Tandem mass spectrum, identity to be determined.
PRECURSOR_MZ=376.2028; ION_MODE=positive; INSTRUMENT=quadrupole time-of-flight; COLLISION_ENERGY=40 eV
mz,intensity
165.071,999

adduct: [M+H]+
formula: C23H25N3O2
groups: amide, tertiary amine, benzene ring, piperazine, pyrrolidine
smiles: O=C(C(=O)N1CCN(C2c3ccccc3-c3ccccc32)CC1)N1CCCC1
name: 1-[4-(9H-fluoren-9-yl)piperazin-1-yl]-2-(pyrrolidin-1-yl)ethane-1,2-dione
